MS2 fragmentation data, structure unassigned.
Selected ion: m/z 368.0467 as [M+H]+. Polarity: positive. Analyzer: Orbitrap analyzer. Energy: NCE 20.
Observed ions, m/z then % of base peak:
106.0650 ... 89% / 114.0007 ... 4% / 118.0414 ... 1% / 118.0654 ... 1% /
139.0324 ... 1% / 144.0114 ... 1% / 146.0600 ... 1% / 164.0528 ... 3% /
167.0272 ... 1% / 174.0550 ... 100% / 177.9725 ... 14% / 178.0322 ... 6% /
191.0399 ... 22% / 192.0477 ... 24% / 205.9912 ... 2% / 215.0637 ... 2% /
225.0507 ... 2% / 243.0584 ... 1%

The [M+H]+ assignment implies a neutral mass of 368.0467 - 1.0073 = 367.0394 Da.
formula_candidates=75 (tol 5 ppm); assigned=C15H14ClN3O4S; error=+0.2 ppm; rdbe=10
Explaining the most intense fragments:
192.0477 C10H10NOS+, loss of C5H5ClN2O3
177.9725 C5H5ClNO2S+, loss of C10H10N2O2
174.0550 C10H8NO2+, loss of C5H7ClN2O2S
114.0007 C4H4NOS+, loss of C11H11ClN2O3
106.0650 C7H8N+, loss of C8H7ClN2O4S
Cleavage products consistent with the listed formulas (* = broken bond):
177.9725 *C1SCC(Cl)=C(C(=O)O)N1*
106.0650 *C(N)c1ccccc1
So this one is cefaclor, C15H14ClN3O4S, with SMILES NC(C(=O)NC1C(=O)N2C(C(=O)O)=C(Cl)CSC12)c1ccccc1.
Positional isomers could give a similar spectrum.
